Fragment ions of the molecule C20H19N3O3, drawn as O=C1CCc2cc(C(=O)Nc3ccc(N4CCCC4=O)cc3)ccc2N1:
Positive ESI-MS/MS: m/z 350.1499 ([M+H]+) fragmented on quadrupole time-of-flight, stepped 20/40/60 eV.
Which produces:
**tall [over 30%]** 174.055 350.151
**medium [5 to 30%]** 91.055 117.058 118.066 146.060
**short [up to 5%]** 104.050 148.076
Ion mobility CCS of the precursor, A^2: 196.0
